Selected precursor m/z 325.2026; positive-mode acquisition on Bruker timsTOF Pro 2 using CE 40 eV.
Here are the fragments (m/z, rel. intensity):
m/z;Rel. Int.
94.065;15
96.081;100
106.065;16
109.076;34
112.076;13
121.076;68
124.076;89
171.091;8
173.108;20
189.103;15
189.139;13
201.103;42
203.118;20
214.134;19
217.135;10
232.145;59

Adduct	[M+H]+
Neutral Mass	324.1950
Candidate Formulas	C19H24N4O (+1.0 ppm), C16H33FOS2 (-1.1 ppm), C16H34ClO2P (-9.8 ppm); 25 CHNOPSFCl formulas within 10 ppm
Formula	C19H24N4O
Fragments	124.076 C7H10NO+, 121.076 C7H9N2+, 96.081 C6H10N+
Smiles	Cc1ccc(NC(=O)C2CCN(CCc3ccncc3)CC2)nc1
